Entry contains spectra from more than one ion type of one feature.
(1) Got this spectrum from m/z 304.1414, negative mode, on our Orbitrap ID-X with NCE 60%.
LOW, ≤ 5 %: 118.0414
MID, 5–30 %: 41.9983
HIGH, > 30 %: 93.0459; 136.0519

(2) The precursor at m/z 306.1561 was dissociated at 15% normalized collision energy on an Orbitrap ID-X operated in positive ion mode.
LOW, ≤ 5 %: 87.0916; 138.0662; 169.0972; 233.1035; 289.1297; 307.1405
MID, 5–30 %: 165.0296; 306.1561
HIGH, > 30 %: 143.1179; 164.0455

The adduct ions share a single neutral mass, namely 305.1487 from 304.1414 as [M-H]-, 305.1488 from 306.1561 as [M+H]+.
Give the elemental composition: C14H19N5O3
What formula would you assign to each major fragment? from the [M-H]- precursor, 136.0519 C6H6N3O-; 118.0414 C6H4N3-; 93.0459 C5H5N2-; 41.9983 CNO-
Proposed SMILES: CCC(=O)N1CCC(NC(=O)Nc2ccc(C(N)=O)nc2)C1
